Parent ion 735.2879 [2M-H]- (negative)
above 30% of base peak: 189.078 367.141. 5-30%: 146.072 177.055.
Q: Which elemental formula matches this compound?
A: C19H20N4O4
Q: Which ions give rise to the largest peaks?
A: 367.141 C19H19N4O4-, 189.078 C9H9N4O-, 177.055 C10H9O3-, 146.072 C8H8N3-
Q: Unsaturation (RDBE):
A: 12
Q: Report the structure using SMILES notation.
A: COc1cccc(C(CC(=O)O)NC(=O)c2cnc3cc(C)nn3c2C)c1
Q: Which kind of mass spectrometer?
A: Bruker timsTOF Pro 2
Q: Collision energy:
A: 60 eV
Q: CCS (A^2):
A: 271.6
